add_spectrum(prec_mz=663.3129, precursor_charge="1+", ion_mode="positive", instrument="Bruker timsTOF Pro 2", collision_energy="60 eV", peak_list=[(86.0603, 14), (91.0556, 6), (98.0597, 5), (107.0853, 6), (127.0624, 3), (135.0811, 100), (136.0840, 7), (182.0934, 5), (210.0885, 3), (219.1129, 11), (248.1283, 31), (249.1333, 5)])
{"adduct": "[2M+H]+", "formula": "C17H21N3O4", "fragments": "248.1283 C14H18NO3+; 135.0811 C9H11O+; 86.0603 C4H8NO+", "diagnostic_ions": "91.0556 = benzyl/tropylium", "smiles": "CCc1ccc(OCC(=O)N2CCOCC2c2nnc(C)o2)cc1"}
